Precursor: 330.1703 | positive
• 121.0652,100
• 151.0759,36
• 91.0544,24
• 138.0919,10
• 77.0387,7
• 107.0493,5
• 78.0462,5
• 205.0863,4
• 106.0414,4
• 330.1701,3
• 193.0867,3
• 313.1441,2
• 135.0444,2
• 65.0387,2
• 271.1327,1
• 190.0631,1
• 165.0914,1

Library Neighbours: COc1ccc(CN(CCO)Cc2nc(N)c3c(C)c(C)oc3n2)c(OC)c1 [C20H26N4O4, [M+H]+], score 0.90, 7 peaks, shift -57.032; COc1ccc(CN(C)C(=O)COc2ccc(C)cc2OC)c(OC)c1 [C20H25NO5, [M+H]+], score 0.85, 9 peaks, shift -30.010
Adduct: [M+H]+
Formula: C19H23NO4
Precursor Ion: C19H24NO4+
Fragments: 151.0759 C9H11O2+; 138.0919 C8H12NO+; 121.0652 C8H9O+; 91.0544 C7H7+; 77.0387 C6H5+
Groups: amide, methoxy, benzene ring
Smiles: COc1cccc(CNC(=O)CCc2ccc(OC)c(OC)c2)c1
Name: 3-(3,4-dimethoxyphenyl)-N-[(3-methoxyphenyl)methyl]propanamide
Instrument: Bruker timsTOF Pro 2
Collision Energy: stepped 20/40/60 eV
Ccs: 182.3
